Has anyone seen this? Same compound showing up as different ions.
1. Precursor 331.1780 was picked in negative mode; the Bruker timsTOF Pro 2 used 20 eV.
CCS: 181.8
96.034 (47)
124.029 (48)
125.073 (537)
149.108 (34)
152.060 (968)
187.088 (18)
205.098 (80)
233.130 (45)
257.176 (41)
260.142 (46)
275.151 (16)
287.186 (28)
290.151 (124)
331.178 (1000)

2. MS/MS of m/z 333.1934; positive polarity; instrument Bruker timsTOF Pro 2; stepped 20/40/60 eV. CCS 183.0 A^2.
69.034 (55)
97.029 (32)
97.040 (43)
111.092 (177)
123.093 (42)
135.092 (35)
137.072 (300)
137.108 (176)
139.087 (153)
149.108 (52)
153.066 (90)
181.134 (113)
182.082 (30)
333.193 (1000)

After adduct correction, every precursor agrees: 332.1853 from 331.1780 as [M-H]-, 332.1861 from 333.1934 as [M+H]+.
formula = C17H24N4O3
fragments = from the [M-H]- precursor, 290.151 C15H20N3O3-; 205.098 C11H13N2O2-; 152.060 C7H8N2O2-; 125.073 C6H9N2O-; 124.029 C5H4N2O2-
smiles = CCc1onc(C)c1NC(=O)C1CCOC1c1c(C)nn(C)c1C
name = (2S,3S)-N-(5-ethyl-3-methyl-1,2-oxazol-4-yl)-2-(1,3,5-trimethyl-1H-pyrazol-4-yl)oxolane-3-carboxamide
